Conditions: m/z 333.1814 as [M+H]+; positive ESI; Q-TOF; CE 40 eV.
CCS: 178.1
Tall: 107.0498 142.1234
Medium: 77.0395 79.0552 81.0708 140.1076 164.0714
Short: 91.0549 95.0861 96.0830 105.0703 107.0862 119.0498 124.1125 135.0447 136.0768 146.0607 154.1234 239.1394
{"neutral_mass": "332.1736", "precursor_ion": "C18H25N2O4+", "fragments": "164.0714 C9H10NO2+, 142.1234 C8H16NO+, 140.1076 C8H14NO+, 107.0862 C8H11+, 107.0498 C7H7O+, 81.0708 C6H9+, 79.0552 C6H7+, 77.0395 C6H5+", "diagnostic_ions": "77.0395 = phenyl", "formula": "C18H24N2O4", "rdbe": "8", "groups": "amide; benzene ring; piperidine", "name": "N-(2-{2-oxa-7-azaspiro[4.5]decan-7-yl}-2-oxoethyl)-2-phenoxyacetamide", "smiles": "O=C(COc1ccccc1)NCC(=O)N1CCCC2(CCOC2)C1"}
